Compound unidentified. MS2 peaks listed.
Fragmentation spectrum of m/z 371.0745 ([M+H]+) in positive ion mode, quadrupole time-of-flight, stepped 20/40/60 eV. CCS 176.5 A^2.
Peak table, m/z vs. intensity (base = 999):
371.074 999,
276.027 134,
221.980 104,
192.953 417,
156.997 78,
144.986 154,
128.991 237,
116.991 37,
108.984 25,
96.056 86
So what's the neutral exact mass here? 370.0667. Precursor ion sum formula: C15H17ClFN4O2S+. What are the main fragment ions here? 276.027 C11H12ClFNO2S+, 192.953 C6H3ClFO2S+, 128.991 C6H3ClF+. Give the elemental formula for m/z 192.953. C6H3ClFO2S+. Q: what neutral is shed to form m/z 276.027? C4H5N3. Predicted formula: C15H16ClFN4O2S. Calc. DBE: 9. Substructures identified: sulfonamide; benzene ring; piperidine; aryl fluoride; aryl chloride. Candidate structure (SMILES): O=S(=O)(c1ccc(F)cc1Cl)N1CCC(Nc2cccnn2)CC1.
